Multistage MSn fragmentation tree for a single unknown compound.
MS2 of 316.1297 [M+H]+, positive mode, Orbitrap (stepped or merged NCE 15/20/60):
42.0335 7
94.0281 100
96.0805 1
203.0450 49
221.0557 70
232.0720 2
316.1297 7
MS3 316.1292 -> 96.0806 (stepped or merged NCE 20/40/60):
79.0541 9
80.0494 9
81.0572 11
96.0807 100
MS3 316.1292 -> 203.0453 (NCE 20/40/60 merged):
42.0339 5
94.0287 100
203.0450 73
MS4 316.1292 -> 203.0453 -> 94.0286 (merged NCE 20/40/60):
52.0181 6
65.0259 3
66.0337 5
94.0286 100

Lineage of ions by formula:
C16H18N3O4+ -(C10H8N2O4)-> C6H10N+
C16H18N3O4+ -(C6H11NO)-> C10H7N2O3+ -(C5H3NO2)-> C5H4NO+
Formula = C16H17N3O4
Smiles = Cc1nc(-c2ccco2)[nH]c(=O)c1C(=O)N1CCC2CC2(O)C1
